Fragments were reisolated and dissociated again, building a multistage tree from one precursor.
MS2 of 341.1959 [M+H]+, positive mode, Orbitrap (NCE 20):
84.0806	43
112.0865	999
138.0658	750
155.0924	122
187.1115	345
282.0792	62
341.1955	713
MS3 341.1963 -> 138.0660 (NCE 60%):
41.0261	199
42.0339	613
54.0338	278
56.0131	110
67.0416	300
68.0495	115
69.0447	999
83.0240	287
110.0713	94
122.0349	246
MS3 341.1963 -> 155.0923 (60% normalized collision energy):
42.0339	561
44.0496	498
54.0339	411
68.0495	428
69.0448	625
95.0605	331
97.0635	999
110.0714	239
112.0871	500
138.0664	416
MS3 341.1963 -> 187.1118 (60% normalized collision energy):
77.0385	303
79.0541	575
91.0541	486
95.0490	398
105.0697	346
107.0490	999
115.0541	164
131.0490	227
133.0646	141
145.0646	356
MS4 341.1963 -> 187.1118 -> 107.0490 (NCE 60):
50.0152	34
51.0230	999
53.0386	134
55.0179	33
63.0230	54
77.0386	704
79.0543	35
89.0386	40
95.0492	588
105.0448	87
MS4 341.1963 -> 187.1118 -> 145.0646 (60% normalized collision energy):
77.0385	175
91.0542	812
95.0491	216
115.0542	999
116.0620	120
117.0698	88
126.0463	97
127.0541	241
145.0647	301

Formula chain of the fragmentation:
C19H25N4O2+ -(C13H17NO)-> C6H8N3O+
C19H25N4O2+ -(C13H14O)-> C6H11N4O+
C19H25N4O2+ -(C6H10N4O)-> C13H15O+ -(C6H8)-> C7H7O+
C19H25N4O2+ -(C6H10N4O)-> C13H15O+ -(C3H6)-> C10H9O+
1. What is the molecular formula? C19H24N4O2
2. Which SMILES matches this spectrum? Cc1cc(NC(=O)NC2CC3(CCCC3)Oc3ccccc32)n(C)n1
